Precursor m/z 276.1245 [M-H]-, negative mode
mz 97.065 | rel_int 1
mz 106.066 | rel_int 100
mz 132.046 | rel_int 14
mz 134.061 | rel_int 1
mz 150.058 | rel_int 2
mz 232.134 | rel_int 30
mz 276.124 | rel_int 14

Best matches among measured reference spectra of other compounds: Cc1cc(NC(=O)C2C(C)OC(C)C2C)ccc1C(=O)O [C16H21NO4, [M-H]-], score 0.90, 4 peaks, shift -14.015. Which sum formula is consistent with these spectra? C15H19NO4. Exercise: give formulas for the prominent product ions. 232.134 C14H18NO2-; 132.046 C8H6NO-; 106.066 C7H8N-. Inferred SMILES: Cc1cc(NC(=O)C2(C)CCOCC2)ccc1C(=O)O. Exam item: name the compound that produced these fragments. 2-methyl-4-(4-methyloxane-4-amido)benzoic acid. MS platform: Bruker timsTOF Pro 2. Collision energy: 40 eV. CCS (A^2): 168.8.
